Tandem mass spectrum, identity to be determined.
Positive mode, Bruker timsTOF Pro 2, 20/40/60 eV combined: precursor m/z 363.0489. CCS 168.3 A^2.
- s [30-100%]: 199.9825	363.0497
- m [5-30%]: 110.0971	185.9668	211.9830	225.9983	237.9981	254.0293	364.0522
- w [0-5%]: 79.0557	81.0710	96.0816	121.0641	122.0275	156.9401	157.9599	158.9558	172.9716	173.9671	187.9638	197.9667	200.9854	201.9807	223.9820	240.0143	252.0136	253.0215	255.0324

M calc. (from [M+H]+): 363.0489 - 1.0073 = 362.0416 Da
Allowing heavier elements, C12H19BrN4O2S fits at +1.1 ppm (RDBE 5).
Peak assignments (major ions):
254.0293 C10H13BrN3+, loss of C2H7NO2S
240.0143 C9H11BrN3+, loss of C3H9NO2S
237.9981 C9H9BrN3+, loss of C3H11NO2S
225.9983 C8H9BrN3+, loss of C4H11NO2S
211.9830 C7H7BrN3+, loss of C5H13NO2S
199.9825 C6H7BrN3+, loss of C6H13NO2S
185.9668 C5H5BrN3+, loss of C7H15NO2S
173.9671 C4H5BrN3+, loss of C8H15NO2S
110.0971 C7H12N+, loss of C5H8BrN3O2S
Pretty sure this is N-{[1-(5-bromopyrimidin-2-yl)piperidin-3-yl]methyl}-N-methylmethanesulfonamide, C12H19BrN4O2S, SMILES CN(CC1CCCN(c2ncc(Br)cn2)C1)S(C)(=O)=O.
